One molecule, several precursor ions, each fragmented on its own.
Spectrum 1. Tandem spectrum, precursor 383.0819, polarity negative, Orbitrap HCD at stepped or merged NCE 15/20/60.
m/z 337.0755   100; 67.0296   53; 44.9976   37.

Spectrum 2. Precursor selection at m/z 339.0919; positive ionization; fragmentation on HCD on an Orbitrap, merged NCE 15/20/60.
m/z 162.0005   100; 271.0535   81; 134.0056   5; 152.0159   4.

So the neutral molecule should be 338.0837 from 383.0819 as [M+HCOO]-; 338.0846 from 339.0919 as [M+H]+.
1. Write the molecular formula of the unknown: C17H14N4O2S
2. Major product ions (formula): from the [M+H]+ precursor, 271.0535 C14H11N2O2S+, 162.0005 C8H4NOS+, 134.0056 C7H4NS+
3. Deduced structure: O=C(NCC(c1ccco1)n1cccn1)c1ccc2ncsc2c1
